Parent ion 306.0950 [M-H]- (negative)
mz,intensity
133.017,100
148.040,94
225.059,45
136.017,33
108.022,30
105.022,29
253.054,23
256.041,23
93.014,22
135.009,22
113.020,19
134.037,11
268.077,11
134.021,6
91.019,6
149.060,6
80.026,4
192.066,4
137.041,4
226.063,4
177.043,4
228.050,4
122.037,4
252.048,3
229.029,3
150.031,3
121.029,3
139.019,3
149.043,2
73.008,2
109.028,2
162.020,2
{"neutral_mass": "307.1020", "formula": "C16H15F2NO3", "fragments": "256.041 C14H7FNO3-; 253.054 C15H8FNO2-; 225.059 C14H8FNO-; 148.040 C8H6NO2-; 133.017 C7H3NO2-; 108.022 C6H4O2-; 105.022 C6H3NO-; 93.014 C6H2F-", "smiles": "COc1ccc(C(=O)NC(C)c2ccc(F)cc2F)c(O)c1", "instrument": "Bruker timsTOF Pro 2", "collision_energy": "40 eV", "ccs": "172.1"}
